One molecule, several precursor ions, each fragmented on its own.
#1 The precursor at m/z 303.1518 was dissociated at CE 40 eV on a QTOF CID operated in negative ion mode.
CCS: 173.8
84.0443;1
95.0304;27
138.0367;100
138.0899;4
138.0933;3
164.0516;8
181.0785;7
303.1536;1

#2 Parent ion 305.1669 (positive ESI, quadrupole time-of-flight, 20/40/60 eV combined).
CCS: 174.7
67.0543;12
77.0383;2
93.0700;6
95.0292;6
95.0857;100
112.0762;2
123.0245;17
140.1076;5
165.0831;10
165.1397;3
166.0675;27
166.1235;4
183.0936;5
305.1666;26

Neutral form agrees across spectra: 304.1591 from 303.1518 as [M-H]-; 304.1596 from 305.1669 as [M+H]+.
formula: C17H21FN2O2
fragments: from the [M+H]+ precursor, 166.0675 C9H9FNO+, 165.0831 C9H10FN2+, 123.0245 C7H4FO+, 95.0857 C7H11+, 67.0543 C5H7+
smiles: CC1(C(=O)NCCNC(=O)c2ccc(F)cc2)CC=CCC1
